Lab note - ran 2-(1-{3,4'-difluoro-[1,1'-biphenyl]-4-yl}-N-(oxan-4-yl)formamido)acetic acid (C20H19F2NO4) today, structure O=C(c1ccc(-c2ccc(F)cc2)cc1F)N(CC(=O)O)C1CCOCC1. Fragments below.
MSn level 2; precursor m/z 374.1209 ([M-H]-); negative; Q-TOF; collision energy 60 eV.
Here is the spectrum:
119.0298 592
143.0298 82
169.0458 999 C12H6F-
189.0524 71 C12H7F2-
Collision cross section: 206.3
